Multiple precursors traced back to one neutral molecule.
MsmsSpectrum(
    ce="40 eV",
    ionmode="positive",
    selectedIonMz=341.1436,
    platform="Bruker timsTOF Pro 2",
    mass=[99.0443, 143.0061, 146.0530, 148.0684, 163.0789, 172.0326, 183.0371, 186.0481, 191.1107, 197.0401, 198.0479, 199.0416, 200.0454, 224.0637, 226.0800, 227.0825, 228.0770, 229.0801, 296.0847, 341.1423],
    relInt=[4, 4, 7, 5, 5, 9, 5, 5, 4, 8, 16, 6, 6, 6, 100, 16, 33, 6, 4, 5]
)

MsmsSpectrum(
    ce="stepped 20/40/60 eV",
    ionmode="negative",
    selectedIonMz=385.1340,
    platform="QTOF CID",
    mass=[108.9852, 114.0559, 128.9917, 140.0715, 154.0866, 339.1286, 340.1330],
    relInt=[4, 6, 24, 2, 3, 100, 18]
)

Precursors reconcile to 340.1363 from 341.1436 as [M+H]+, 340.1358 from 385.1340 as [M+HCOO]-.
formula: C17H22ClFN2O2
fragments: from the [M+HCOO]- precursor, 339.1286 C17H21ClFN2O2-; 128.9917 C6H3ClF-; 114.0559 C5H8NO2-; 108.9852 C6H2Cl-
smiles: CCN1CCC(NC(=O)C2CCOC2)C1c1ccc(Cl)c(F)c1
